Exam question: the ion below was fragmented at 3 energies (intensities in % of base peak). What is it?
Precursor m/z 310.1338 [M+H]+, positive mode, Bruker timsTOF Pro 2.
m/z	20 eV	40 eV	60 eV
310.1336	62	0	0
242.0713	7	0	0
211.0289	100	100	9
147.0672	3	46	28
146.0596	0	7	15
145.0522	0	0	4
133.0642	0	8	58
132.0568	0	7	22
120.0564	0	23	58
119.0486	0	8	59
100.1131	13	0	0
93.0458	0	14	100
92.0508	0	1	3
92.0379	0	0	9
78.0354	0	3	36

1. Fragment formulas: 211.0289 C7H7N4O2S+; 147.0672 C7H7N4+; 132.0568 C7H6N3+; 120.0564 C6H6N3+; 100.1131 C6H14N+
2. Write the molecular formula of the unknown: C13H19N5O2S
3. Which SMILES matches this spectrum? CC(C1CC1)N(C)S(=O)(=O)NCc1nnc2ccccn12
